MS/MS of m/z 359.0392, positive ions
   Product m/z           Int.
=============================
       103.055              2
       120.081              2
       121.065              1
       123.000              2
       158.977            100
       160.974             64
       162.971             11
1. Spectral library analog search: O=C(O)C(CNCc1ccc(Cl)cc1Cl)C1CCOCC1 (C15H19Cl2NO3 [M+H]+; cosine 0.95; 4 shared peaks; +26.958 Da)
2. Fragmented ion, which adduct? [M+H]+
3. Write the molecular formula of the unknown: C15H16Cl2N2O2S
4. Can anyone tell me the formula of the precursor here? C15H17Cl2N2O2S+
5. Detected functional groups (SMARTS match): secondary amine, sulfonamide, benzene ring, aryl chloride
6. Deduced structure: NS(=O)(=O)c1ccc(CCNCc2c(Cl)cccc2Cl)cc1
7. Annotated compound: 4-(2-{[(2,6-dichlorophenyl)methyl]amino}ethyl)benzene-1-sulfonamide
8. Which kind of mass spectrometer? Bruker timsTOF Pro 2
9. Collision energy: 40 eV
10. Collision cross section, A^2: 175.2
